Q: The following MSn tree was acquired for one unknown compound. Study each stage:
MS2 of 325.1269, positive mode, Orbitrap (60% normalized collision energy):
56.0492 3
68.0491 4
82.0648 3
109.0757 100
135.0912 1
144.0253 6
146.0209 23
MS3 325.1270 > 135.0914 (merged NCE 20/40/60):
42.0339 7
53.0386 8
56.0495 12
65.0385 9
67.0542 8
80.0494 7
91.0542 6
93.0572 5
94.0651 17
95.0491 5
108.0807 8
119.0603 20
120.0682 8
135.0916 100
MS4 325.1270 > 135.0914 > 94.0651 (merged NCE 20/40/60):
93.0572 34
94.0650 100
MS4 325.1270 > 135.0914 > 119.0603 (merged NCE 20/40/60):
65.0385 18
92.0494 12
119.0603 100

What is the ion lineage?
C15H16F3N4O+ -(C7H5F3N2O)-> C8H11N2+ -(C2H3N)-> C6H8N+
C15H16F3N4O+ -(C7H5F3N2O)-> C8H11N2+ -(CH4)-> C7H7N2+
- What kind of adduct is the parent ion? [M+H]+
- Which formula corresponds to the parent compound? C15H15F3N4O
- In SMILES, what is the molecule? n1(C)ncc2c1CCCN(C(=O)c1ncccc1C(F)(F)F)C2
